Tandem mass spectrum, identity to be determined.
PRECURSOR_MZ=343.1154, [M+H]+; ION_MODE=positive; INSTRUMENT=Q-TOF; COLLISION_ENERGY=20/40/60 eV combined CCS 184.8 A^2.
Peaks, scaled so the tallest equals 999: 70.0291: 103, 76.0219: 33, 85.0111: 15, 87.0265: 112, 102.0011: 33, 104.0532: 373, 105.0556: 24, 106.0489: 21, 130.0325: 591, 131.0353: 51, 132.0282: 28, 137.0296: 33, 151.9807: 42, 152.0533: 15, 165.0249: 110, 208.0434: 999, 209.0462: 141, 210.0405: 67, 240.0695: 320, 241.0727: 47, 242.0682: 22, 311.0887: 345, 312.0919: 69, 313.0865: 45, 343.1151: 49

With [M+H]+ as the ion type, we get M = 343.1154 - 1.0073 = 342.1081.
At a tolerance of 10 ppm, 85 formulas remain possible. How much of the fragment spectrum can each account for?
C13H16F2N6OS +2.0 ppm, 89%
C15H22N2O3S2 +2.7 ppm, 94%
C12H21ClF2N4OS -3.3 ppm, 80%
Annotation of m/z 151.9807 as C6H2NO2S+ requires C15H22N2O3S2; C13H16F2N6OS cannot supply it.
Most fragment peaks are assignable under C15H22N2O3S2, so it is kept (+2.7 ppm, RDBE 6).
Annotated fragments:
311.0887 C14H19N2O2S2+, loss of methanol (CH4O)
240.0695 C11H14NO3S+, loss of C4H9NS
208.0434 C10H10NO2S+, loss of C5H13NOS
130.0325 C5H8NOS+, loss of C10H15NO2S
104.0532 C4H10NS+, loss of C11H13NO3S
Formula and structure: C15H22N2O3S2; COC(=O)c1cc(C(C)(C)C)sc1NC(=O)N1CCSCC1
